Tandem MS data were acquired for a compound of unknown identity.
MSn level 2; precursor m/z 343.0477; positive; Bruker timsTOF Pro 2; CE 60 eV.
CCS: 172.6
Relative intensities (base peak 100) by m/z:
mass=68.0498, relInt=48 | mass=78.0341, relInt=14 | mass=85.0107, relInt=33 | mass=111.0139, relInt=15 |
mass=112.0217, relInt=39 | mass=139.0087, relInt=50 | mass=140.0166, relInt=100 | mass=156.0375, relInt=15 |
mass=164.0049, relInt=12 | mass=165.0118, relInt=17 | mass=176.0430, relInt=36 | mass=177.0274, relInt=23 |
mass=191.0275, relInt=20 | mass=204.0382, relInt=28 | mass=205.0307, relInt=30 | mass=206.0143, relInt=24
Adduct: [M+H]+
Formula: C13H9F3N4O2S
Smiles: Cc1csc2nc(-c3cnc(OCC(F)(F)F)cn3)[nH]c(=O)c12
